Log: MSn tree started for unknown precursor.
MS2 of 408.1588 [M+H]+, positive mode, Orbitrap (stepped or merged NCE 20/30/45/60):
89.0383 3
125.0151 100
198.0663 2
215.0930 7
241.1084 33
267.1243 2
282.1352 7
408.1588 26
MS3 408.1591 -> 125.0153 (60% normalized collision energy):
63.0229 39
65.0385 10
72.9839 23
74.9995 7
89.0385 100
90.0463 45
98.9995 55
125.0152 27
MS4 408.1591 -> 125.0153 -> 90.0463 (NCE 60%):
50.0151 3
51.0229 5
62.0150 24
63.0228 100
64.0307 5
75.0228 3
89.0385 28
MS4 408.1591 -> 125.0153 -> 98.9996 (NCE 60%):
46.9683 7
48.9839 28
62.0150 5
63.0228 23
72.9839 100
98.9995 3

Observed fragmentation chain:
C22H23ClN5O+ -(C15H17N5O)-> C7H6Cl+ -(Cl)-> C7H6+
C22H23ClN5O+ -(C15H17N5O)-> C7H6Cl+ -(C2H2)-> C5H4Cl+
formula: C22H22ClN5O
smiles: Cc1cc(C)c2c(n1)oc1c(N3CCN(Cc4ccc(Cl)cc4)CC3)ncnc12
